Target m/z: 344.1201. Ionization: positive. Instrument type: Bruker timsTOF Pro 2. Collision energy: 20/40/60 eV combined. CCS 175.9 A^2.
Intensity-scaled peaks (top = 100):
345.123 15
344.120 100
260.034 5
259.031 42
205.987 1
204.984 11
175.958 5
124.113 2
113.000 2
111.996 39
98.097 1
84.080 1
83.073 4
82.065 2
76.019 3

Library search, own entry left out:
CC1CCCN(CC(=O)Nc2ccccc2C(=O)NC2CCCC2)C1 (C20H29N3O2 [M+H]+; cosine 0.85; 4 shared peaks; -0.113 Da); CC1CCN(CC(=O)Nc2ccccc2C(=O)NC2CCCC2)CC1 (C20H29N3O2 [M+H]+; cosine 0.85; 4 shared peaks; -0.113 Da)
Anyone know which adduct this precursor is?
[M+H]+
Neutral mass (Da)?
343.1121
Which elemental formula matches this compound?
C15H22ClN3O2S
Determine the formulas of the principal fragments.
259.031 C10H12ClN2O2S+, 175.958 C5H3ClNO2S+, 111.996 C5H3ClN+, 83.073 C5H9N+, 76.019 C5H2N+
Top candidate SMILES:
O=S(=O)(c1cncc(Cl)c1)N1CCCC(N2CCCCC2)C1
